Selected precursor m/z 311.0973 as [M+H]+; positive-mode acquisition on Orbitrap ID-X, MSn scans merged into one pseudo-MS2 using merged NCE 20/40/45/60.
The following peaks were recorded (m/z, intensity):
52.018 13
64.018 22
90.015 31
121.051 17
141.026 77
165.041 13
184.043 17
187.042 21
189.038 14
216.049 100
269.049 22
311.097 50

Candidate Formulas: C11H9F3N8 (-0.7 ppm), C14H19N2O2PS (-1.5 ppm), C10H19ClF4N2S (+2.1 ppm); 29 CHNOPSFCl formulas within 5 ppm
Formula: C11H9F3N8
Fragments: 216.049 C7H5F3N5+; 184.043 C6H4F2N5+; 121.051 C5H5N4+
Smiles: FC(F)(F)c1nnc2ccc(N3CC(n4nccn4)C3)nn12
